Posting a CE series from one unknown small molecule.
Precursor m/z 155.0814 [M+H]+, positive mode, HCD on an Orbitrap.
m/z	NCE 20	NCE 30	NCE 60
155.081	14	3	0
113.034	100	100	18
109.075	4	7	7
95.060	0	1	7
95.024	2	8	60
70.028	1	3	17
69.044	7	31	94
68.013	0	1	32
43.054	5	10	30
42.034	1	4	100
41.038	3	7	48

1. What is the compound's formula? C7H10N2O2
2. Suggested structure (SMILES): CC(C)n1cc(C(=O)O)cn1
